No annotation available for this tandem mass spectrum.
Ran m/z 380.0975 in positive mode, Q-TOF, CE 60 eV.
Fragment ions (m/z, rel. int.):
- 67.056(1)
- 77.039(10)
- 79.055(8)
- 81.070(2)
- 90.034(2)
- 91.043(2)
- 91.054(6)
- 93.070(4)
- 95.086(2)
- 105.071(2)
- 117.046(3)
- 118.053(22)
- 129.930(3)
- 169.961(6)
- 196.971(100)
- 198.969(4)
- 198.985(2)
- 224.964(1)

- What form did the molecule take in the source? [M+H]+
- Formula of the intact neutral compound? C17H22BrN3O2
- Suggested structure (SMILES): O=C(c1nc(C2CC2)ncc1Br)N1CCCC1C1CCOCC1
